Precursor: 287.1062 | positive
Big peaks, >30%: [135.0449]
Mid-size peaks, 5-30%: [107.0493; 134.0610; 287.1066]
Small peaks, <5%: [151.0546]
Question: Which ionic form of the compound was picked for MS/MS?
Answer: [M+H]+
Question: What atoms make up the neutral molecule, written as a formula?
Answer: C12H18N2O4S
Question: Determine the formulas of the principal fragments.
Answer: 135.0449 C8H7O2+, 134.0610 C8H8NO+, 107.0493 C7H7O+
Question: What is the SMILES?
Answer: CCN(CC)S(=O)(=O)NCc1ccc(C(=O)O)cc1
Question: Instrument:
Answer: Bruker timsTOF Pro 2
Question: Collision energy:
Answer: 20 eV
Question: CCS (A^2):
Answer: 157.8
